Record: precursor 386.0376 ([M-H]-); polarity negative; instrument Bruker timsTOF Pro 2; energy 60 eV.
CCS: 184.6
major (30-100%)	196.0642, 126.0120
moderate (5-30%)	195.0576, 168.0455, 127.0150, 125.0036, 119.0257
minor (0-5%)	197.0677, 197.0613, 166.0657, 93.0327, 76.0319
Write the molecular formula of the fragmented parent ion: C18H13ClN3O3S-. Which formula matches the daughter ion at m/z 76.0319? C6H4-. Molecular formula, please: C18H14ClN3O3S. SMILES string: O=C(Nc1cccnc1)c1cccc(S(=O)(=O)Nc2cccc(Cl)c2)c1.
